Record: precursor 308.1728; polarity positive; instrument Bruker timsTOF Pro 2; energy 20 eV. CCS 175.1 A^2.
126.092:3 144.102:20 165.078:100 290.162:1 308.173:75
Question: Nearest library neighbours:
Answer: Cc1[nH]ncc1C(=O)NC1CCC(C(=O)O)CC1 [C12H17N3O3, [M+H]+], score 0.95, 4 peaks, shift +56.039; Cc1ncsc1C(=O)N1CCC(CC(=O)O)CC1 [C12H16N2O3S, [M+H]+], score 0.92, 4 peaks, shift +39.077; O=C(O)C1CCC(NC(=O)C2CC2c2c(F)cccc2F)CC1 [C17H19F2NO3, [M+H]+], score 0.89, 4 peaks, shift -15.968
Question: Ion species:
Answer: [M+H]+
Question: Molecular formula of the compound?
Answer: C14H21N5O3
Question: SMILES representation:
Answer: CC1CC(C(=O)O)CN(C(=O)Nc2cnc(N(C)C)nc2)C1
